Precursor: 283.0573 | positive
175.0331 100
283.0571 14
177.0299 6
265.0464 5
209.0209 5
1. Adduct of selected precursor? [M+H]+
2. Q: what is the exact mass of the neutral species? 282.0497
3. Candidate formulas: C12H14N2O2S2 (+1.3 ppm), C9H10ClF3N4O (+1.8 ppm), C10H11N4O4P (-6.3 ppm), C10H5F3N6O (+8.3 ppm), C16H10O5 (-9.9 ppm); 54 CHNOPSFCl formulas within 10 ppm
4. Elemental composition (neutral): C12H14N2O2S2
5. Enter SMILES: OCC(O)CSCc1csc(-c2ccccn2)n1
6. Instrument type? Bruker timsTOF Pro 2
7. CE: 20 eV
8. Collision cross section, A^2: 155.2
